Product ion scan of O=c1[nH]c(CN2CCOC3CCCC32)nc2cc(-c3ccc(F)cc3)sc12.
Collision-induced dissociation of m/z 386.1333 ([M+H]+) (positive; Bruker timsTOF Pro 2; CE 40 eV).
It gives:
140.108 100 [C8H14NO+], 302.077 14 [C15H13FN3OS+], 259.035 7 [C13H8FN2OS+], 232.024 5, 247.034 4 [C12H8FN2OS+], 229.024 3 [C12H6FN2S+], 386.135 3 [C20H21FN3O2S+]
